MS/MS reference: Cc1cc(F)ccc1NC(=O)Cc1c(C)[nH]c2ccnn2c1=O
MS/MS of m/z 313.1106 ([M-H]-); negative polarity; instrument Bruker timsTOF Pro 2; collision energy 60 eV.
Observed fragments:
M/Z                   Relative intensity    ion
=================================================================
82.0403               24
90.0340               15                    C6H4N-
104.0497              10                    C7H6N-
106.0406              32                    C5H4N3-
106.0647              9                     C7H8N-
108.0196              53
124.0562              60                    C7H7FN-
131.0369              28
132.0445              30                    C8H6NO-
132.0567              26                    C7H6N3-
160.0510              100                   C8H6N3O-
162.0672              12                    C8H8N3O-
Ion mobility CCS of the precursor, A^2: 181.8
